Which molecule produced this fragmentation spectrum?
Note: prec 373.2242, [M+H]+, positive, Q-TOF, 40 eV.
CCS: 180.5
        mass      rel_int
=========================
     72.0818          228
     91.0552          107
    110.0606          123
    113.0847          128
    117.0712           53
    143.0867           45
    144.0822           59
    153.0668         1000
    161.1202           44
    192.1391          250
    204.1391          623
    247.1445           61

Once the [M+H]+ adduct is accounted for, M = 373.2242 - 1.0073 = 372.2169 Da.
Accurate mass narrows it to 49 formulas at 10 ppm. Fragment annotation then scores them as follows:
C20H28N4O3 +2.1 ppm, 100%
C14H29N8O2P +4.9 ppm, 100%
C13H25FN10O2 +6.2 ppm, 100%
Rather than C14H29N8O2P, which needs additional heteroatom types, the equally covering C20H28N4O3 is selected (+2.1 ppm, RDBE 9).
My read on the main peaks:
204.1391 C13H18NO+, loss of C7H11N3O2
192.1391 C12H18NO+, loss of C8H11N3O2
153.0668 C7H9N2O2+, loss of C13H20N2O
110.0606 C6H8NO+, loss of C14H21N3O2
72.0818 C4H10N+, loss of C16H19N3O3
Which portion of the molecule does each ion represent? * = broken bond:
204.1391 *CC1OCCN(CC)C1c1ccccc1
192.1391 *C1OCCN(CC)C1c1ccccc1
153.0668 *C(=O)NCc1c(C)noc1C
110.0606 *Cc1c(C)noc1C
The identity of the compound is CCN1CCOC(CNC(=O)NCc2c(C)noc2C)C1c1ccccc1, formula C20H28N4O3.
This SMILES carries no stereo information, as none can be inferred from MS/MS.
